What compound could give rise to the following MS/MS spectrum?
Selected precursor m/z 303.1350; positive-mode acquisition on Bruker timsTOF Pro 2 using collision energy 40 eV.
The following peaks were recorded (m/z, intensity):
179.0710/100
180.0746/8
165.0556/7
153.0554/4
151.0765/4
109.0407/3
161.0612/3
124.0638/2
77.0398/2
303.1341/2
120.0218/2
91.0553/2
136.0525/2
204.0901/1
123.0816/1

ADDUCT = [M+H]+
NEUTRAL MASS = 302.1267
FORMULA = C16H18N2O4
SMILES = c1c(CNc2ccc(OC)nc2)cc2c(c1OC)OCCO2
